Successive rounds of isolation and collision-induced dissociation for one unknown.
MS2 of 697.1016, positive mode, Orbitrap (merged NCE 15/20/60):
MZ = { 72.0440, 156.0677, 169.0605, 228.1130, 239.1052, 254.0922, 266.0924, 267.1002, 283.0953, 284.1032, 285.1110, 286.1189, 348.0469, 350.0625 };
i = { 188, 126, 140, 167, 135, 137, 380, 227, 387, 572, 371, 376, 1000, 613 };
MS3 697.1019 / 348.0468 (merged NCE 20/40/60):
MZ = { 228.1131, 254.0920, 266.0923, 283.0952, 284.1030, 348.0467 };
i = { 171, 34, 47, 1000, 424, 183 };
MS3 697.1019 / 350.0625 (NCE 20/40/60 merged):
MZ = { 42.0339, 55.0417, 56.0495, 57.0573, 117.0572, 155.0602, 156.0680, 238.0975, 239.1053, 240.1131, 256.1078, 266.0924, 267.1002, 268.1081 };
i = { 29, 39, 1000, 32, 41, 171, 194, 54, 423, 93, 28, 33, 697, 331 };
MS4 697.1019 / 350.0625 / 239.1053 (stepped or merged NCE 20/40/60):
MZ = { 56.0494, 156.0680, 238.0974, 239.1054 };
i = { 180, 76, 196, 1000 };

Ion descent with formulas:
C30H29N6O6S4+, minus C15H15N3O3S2 gives C15H14N3O3S2+
C30H29N6O6S4+, minus C15H13N3O3S2 gives C15H16N3O3S2+, minus CH3O2S2 gives C14H13N3O+
adduct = [M+H]+
formula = C30H28N6O6S4
name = Chaetocin
smiles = CN1C(=O)C23CC4(C56CC78SSC(CO)(C(=O)N7C5Nc5ccccc56)N(C)C8=O)c5ccccc5NC4N2C(=O)C1(CO)SS3
